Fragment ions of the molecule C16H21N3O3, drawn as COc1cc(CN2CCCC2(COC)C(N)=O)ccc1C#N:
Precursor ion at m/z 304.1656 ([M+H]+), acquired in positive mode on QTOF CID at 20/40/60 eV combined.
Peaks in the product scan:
++ (5-30%)	77.0386, 89.0386, 91.0544, 116.0498, 272.1398, 304.1657
+++ (30-100%)	146.0607, 259.1448
